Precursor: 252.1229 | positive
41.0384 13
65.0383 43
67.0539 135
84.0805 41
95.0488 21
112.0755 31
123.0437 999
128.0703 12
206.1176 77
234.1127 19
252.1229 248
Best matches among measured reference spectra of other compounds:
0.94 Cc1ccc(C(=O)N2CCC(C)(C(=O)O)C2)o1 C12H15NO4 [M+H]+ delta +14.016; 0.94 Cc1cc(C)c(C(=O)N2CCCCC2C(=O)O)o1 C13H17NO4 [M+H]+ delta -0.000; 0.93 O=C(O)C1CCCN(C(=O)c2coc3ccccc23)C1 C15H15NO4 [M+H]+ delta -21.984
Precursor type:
[M+H]+
Determine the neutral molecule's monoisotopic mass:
251.1158
Deduce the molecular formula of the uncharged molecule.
C13H17NO4
Note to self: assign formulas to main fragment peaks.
206.1176 C12H16NO2+; 123.0437 C7H7O2+; 84.0805 C5H10N+; 67.0539 C5H7+; 65.0383 C5H5+
From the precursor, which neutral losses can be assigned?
CH2O2 (formic acid (or H2O + CO)) to 206.1176
Elucidated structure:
Cc1cc(C)c(C(=O)N2CCC(C)(C(=O)O)C2)o1
Title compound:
1-(3,5-dimethylfuran-2-carbonyl)-3-methylpyrrolidine-3-carboxylic acid
MS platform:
Orbitrap ID-X
CE:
stepped or merged NCE 20/30/60
